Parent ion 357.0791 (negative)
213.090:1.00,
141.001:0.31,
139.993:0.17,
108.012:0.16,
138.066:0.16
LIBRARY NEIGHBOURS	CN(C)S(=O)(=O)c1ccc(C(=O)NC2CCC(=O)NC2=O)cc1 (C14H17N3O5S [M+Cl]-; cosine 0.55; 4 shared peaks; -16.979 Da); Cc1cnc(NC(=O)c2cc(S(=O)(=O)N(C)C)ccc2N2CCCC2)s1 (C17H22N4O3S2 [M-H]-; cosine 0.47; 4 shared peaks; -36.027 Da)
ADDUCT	[M+Cl]-
CANDIDATE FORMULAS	C14H18N4O3S (-0.8 ppm), C13H22O7S (+3.3 ppm), C9H21F3N4OS2 (-3.7 ppm), C11H19FN4O4S (-4.4 ppm), C14H21ClF2N2S (+4.6 ppm); 29 CHNOPSFCl formulas within 5 ppm
FORMULA	C14H18N4O3S
PRECURSOR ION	C14H18ClN4O3S-
SMILES	n1c(C)cc(NC(=O)c2ccc(S(=O)(=O)N(C)C)cc2)n1C
INSTRUMENT	Orbitrap ID-X
COLLISION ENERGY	NCE 60%
